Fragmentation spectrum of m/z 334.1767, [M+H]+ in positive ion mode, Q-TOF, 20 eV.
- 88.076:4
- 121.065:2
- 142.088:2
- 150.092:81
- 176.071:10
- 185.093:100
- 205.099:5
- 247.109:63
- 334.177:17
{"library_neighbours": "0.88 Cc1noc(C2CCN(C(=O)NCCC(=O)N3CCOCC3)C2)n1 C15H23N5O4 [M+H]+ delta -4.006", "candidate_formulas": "C9H25ClFN7O3 (+0.8 ppm), C17H23N3O4 (+1.7 ppm), C10H20F5N7 (-1.8 ppm), C15H28NO5P (-3.3 ppm); 32 CHNOPSFCl formulas within 10 ppm", "formula": "C17H23N3O4", "precursor_ion": "C17H24N3O4+", "fragments": "247.109 C13H15N2O3+, 205.099 C11H13N2O2+, 185.093 C8H13N2O3+, 176.071 C10H10NO2+, 150.092 C9H12NO+, 88.076 C4H10NO+", "neutral_losses": "C4H9NO (morpholine) to 247.109", "groups": "amide, phenol, urea, benzene ring, morpholine", "smiles": "c12cc(O)ccc1CCN(C(=O)NCCC(=O)N1CCOCC1)C2", "name": "7-hydroxy-N-[3-(morpholin-4-yl)-3-oxopropyl]-1,2,3,4-tetrahydroisoquinoline-2-carboxamide"}
